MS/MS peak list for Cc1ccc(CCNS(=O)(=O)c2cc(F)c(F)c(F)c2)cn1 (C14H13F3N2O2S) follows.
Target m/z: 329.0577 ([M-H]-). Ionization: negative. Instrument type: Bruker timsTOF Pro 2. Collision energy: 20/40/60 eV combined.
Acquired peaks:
106.0661 3 C7H8N-
111.0050 10 C6HF2-
131.0114 31 C6H2F3-
146.0225 12
147.0064 3
194.9734 16 C6H2F3O2S-
209.9843 39 C6H3F3NO2S-
329.0581 100 C14H12F3N2O2S-
